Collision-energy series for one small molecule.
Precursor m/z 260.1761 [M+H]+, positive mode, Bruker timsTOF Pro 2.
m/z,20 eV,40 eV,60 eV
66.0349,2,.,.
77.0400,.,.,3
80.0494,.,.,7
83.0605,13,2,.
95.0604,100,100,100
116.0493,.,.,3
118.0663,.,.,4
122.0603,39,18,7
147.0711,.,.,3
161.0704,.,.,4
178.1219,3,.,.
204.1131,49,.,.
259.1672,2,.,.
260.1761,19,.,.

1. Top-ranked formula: C15H21N3O
2. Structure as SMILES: CCC(C)Oc1cccc(NCc2cnn(C)c2)c1
3. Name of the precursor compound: 3-(butan-2-yloxy)-N-[(1-methyl-1H-pyrazol-4-yl)methyl]aniline
